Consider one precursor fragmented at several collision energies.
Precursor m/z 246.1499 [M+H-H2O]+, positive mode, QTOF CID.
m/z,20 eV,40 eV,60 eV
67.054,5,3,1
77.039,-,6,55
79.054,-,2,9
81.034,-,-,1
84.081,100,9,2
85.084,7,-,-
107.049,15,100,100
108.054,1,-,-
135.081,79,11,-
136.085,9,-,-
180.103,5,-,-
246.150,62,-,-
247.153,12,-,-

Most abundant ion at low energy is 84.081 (C5H10N+); at high energy it is 107.049 (C7H7O+).
Exercise: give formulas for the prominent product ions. 135.081 C9H11O+, 107.049 C7H7O+, 84.081 C5H10N+, 77.039 C6H5+
Empirical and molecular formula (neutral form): C15H21NO3
Can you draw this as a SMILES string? CCOc1ccc(CC(=O)NCC2(O)CCC2)cc1
